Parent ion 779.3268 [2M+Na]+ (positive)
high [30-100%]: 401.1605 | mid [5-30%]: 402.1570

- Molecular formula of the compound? C21H22N4O3
- Instrument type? Bruker timsTOF Pro 2
- Collision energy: 40 eV
- Collision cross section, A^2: 266.7
